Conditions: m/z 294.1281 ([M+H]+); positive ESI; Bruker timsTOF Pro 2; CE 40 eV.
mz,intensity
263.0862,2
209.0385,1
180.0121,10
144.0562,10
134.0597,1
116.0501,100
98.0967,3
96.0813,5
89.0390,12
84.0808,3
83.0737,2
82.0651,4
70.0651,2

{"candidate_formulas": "C14H19N3O2S (+3.5 ppm), C12H21FNO4P (+5.5 ppm), C11H23N3O2S2 (-8.0 ppm); 28 CHNOPSFCl formulas within 10 ppm", "formula": "C14H19N3O2S", "precursor_ion": "C14H20N3O2S+", "smiles": "CNCC1CCCN1S(=O)(=O)c1ccc(C#N)cc1C"}
